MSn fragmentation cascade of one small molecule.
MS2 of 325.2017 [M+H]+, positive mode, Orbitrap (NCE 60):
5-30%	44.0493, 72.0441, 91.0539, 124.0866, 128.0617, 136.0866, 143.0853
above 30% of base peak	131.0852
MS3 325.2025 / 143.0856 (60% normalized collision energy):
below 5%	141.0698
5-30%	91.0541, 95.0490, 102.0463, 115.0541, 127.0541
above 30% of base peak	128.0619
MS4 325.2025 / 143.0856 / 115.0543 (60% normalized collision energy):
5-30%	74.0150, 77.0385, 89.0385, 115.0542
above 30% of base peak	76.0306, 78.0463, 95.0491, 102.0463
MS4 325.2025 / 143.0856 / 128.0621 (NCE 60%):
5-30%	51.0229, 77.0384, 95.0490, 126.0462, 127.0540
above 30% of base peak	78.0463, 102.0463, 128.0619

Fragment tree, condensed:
C19H25N4O+, minus C8H14N4O gives C11H11+, minus C2H4 gives C9H7+
C19H25N4O+, minus C8H14N4O gives C11H11+, minus CH3 gives C10H8+
{"formula": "C19H24N4O", "smiles": "c1ccc2c(c1)C(N(C)C(=O)Cn1nnc3c1CCCC3)CCC2"}
